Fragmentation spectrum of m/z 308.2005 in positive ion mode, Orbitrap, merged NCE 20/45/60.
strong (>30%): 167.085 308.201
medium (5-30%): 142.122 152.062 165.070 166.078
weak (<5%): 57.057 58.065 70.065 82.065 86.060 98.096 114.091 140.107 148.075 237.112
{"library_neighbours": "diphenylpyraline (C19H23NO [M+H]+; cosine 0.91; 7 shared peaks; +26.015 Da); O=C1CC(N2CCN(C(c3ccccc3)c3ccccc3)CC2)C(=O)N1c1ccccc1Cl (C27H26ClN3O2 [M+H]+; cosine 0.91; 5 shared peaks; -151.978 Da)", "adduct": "[M+H]+", "candidate_formulas": "C13H29N3O3S (+0.8 ppm), C21H25NO (-1.3 ppm), C16H25F4N (+3.0 ppm); 7 CHNOPSFCl formulas within 5 ppm", "formula": "C21H25NO", "class": "Benzene and substituted derivatives / Diphenylmethanes", "smiles": "CN1C2CCC1CC(OC(c1ccccc1)c1ccccc1)C2", "name": "benztropine"}
